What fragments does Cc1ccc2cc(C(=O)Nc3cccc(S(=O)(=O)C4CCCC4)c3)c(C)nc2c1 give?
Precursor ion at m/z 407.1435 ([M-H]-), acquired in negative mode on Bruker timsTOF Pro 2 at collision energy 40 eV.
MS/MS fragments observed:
strong (>30%): 274.1121
medium (5-30%): 156.0826 291.1146 407.1444
weak (<5%): 90.0358 117.0226 181.9921 199.0875 250.0547 339.0828
Ion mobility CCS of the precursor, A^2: 208.1
